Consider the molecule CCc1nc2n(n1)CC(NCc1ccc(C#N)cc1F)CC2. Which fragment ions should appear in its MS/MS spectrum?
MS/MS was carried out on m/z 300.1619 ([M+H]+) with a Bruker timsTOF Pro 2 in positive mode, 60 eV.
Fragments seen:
abundant [above 30% of base peak]: 134.0405 | less abundant [5-30%]: 107.0295,124.0873,150.1024 | low abundance [below 5%]: 135.0793,111.0795,109.0639,78.0341,112.0869,148.0868,108.0244,96.0562
